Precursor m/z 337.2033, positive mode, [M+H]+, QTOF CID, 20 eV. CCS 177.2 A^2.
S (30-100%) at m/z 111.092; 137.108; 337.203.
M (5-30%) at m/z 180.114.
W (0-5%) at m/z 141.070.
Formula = C20H24N4O
Precursor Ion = C20H25N4O+
Fragments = 180.114 C9H14N3O+; 137.108 C8H13N2+; 111.092 C6H11N2+
Groups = urea; benzene ring; pyrazole
Smiles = Cc1nn(C)c(C)c1C(C)NC(=O)NCc1cccc2ccccc12
